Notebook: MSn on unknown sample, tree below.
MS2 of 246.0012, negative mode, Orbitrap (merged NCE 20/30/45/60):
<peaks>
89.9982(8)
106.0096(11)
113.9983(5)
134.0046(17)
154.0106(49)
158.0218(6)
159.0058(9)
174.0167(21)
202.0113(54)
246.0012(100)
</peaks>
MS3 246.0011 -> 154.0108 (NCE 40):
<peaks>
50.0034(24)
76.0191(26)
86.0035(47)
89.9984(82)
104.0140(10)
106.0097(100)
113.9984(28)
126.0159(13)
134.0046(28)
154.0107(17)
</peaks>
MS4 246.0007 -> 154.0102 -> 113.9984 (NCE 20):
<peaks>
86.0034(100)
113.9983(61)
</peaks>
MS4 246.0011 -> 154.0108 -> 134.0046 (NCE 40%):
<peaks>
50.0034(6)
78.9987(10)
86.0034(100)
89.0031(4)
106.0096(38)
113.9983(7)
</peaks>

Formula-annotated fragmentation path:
C9H3F3NO4- -(C2HFO3)-> C7H2F2NO- -(FH)-> C7HFNO-
- What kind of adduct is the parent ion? [M-H]-
- Give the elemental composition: C9H4F3NO4
- Connectivity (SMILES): O=C(O)c1cc2c(C(F)(F)F)cc(=O)[nH]c2o1
